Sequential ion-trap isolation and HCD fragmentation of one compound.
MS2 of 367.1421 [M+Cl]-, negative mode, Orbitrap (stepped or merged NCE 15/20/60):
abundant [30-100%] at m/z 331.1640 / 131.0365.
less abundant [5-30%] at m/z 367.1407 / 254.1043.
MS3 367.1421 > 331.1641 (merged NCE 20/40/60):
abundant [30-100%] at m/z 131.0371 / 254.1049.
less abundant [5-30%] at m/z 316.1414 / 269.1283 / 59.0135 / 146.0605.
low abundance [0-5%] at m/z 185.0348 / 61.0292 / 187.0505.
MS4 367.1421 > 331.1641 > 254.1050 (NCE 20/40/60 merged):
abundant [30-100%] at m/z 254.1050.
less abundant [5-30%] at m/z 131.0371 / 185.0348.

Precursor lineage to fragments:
C18H24ClN2O4- -(ClH)-> C18H23N2O4- -(C3H9O2)-> C15H14N2O2-
Question: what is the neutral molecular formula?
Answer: C18H24N2O4
Question: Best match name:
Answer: N-((1-(2-hydroxyethoxy)cyclopentyl)methyl)-6-methoxy-1H-indole-2-carboxamide
Question: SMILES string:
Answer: COc1ccc2cc(C(=O)NCC3(OCCO)CCCC3)[nH]c2c1
